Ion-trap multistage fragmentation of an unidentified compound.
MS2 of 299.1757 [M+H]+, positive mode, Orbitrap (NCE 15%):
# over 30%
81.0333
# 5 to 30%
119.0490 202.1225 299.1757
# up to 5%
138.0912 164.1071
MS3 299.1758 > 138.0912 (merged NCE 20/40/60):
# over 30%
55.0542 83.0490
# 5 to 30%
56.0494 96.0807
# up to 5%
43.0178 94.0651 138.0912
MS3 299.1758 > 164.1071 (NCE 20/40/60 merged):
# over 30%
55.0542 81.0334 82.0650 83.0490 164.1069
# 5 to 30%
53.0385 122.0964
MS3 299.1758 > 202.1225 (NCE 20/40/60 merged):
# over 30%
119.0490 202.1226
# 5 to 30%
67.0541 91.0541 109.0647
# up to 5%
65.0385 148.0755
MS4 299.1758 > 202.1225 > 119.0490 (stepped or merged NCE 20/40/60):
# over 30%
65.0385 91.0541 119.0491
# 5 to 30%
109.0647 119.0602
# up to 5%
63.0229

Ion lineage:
C18H23N2O2+ -(C10H11NO)-> C8H12NO+
C18H23N2O2+ -(C8H9NO)-> C10H14NO+
C18H23N2O2+ -(C5H7NO)-> C13H16NO+ -(C5H9N)-> C8H7O+
FORMULA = C18H22N2O2
SMILES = Cc1ccc(C(=O)N2CCC(NCc3ccco3)CC2)cc1
